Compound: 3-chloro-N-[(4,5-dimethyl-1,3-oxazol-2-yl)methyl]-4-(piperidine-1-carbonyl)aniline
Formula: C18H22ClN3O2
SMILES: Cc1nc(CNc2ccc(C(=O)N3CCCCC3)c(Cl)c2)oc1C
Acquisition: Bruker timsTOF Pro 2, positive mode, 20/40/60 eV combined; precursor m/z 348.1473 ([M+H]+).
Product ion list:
348.1475:5 263.0587:2 239.0953:100 154.0059:26 126.0110:2 112.0762:4 110.0604:43
